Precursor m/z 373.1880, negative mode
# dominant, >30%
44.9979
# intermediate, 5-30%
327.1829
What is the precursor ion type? [M+HCOO]-
Computed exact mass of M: 328.1899
What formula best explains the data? C18H24N4O2
Which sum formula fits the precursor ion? C19H25N4O4-
Give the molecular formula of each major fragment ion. 327.1829 C18H23N4O2-
Proposed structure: CCOc1ccccc1CCNC(=O)C1CCc2nc(C)nn2C1
Which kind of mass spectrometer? Orbitrap ID-X
Collision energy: NCE 15%
